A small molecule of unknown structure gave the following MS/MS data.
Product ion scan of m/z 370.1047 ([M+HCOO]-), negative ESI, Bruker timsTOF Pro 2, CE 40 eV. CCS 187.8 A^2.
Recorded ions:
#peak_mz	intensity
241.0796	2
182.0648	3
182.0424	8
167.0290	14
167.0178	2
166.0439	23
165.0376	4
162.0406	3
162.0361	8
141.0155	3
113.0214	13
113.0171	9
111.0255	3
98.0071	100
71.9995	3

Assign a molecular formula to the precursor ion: C16H18F2N3O3S-
Loss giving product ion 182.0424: C7H12N2O2S
Formula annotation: C15H17F2N3OS
Which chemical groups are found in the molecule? urea, benzene ring, thiazole, aryl fluoride
Q: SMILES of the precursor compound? Cc1csc(C(C)NC(=O)NC(C)c2ccc(F)cc2F)n1
